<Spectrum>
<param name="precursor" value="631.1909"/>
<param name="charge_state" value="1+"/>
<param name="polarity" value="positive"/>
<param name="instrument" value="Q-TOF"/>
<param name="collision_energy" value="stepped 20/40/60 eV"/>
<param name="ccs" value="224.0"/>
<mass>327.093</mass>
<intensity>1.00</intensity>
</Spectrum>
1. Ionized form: [2M+Na]+
2. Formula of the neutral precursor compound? C13H15F3N2O3
